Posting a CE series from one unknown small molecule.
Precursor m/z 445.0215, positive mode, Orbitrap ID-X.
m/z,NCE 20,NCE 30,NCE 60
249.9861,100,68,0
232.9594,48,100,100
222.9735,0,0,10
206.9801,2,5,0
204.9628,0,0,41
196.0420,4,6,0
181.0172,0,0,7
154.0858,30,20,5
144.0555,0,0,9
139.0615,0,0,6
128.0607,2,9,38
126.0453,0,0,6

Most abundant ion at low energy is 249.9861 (C11H9BrNO+); at high energy it is 232.9594 (C11H6BrO+).
ADDUCT	[M+H]+
FORMULA	C20H17BrN2O3S
NAME	5-bromo-N-[(2,4-dimethoxyphenyl)carbamothioyl]naphthalene-1-carboxamide
SMILES	COc1ccc(NC(=S)NC(=O)c2cccc3c(Br)cccc23)c(OC)c1
